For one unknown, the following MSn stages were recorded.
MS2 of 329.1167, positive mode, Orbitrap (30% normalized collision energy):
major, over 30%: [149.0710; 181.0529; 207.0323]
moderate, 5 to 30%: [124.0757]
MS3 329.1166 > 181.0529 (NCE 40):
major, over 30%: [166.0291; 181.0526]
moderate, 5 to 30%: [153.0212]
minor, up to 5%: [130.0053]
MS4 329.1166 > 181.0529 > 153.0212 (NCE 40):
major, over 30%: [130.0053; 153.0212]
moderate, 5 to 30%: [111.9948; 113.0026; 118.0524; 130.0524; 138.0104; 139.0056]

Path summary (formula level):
C17H18ClN4O+ -(C8H8N2O)-> C9H10ClN2+ -(C2H4)-> C7H6ClN2+
1. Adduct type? [M+H]+
2. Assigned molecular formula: C17H17ClN4O
3. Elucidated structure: CCc1nc2ccc(Cl)cn2c1C(=O)NCc1cc(C)ccn1
